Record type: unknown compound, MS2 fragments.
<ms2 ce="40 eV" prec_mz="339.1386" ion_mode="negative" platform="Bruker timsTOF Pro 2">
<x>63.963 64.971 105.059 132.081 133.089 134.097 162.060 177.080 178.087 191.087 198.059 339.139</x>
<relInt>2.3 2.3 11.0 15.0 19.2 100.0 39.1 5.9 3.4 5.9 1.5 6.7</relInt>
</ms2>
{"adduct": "[M-H]-", "neutral_mass": "340.1457", "precursor_ion": "C16H23N2O4S-", "formula": "C16H24N2O4S", "smiles": "CN(c1cccc(CCC(=O)O)c1)S(=O)(=O)N1CCCCCC1", "name": "3-{3-[(azepane-1-sulfonyl)(methyl)amino]phenyl}propanoic acid"}
